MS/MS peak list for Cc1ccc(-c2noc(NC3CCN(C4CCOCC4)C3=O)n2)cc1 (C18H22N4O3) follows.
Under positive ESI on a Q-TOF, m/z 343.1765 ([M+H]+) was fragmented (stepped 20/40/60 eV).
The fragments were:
strong (>30%): 91.0546 [C7H7+] 133.0766 [C8H9N2+] 159.0558 [C9H7N2O+] 211.1082
medium (5-30%): 85.0648 [C5H9O+] 99.0557 [C4H7N2O+] 127.0507 131.0611 [C8H7N2+] 153.0662 [C7H9N2O2+] 343.1765 [C18H23N4O3+]
weak (<5%): 139.0509 165.0663
CCS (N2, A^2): 187.2
